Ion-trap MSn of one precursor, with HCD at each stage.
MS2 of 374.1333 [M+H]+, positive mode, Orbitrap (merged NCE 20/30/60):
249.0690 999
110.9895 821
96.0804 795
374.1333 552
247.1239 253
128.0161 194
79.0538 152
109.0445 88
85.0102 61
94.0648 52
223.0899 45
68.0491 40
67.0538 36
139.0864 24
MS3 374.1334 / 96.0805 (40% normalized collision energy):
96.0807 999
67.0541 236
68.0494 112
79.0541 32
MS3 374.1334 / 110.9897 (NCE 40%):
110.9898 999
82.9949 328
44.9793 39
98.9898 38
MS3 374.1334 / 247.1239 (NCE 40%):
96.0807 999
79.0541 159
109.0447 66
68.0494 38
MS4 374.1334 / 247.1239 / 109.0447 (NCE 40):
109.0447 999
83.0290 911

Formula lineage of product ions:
C19H21FN3O2S+, minus C13H11FN2O2S gives C6H10N+
C19H21FN3O2S+, minus C14H18FN3O gives C5H3OS+
C19H21FN3O2S+, minus C5H5NOS gives C14H16FN2O+, minus C7H10N2O gives C7H6F+
{"formula": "C19H20FN3O2S", "smiles": "O=C(NC1CC2CC1N(C(=O)NCc1cccc(F)c1)C2)c1cccs1", "name": "N-[(3-FLUOROPHENYL)METHYL]-6-(THIOPHENE-2-AMIDO)-2-AZABICYCLO[2.2.1]HEPTANE-2-CARBOXAMIDE"}
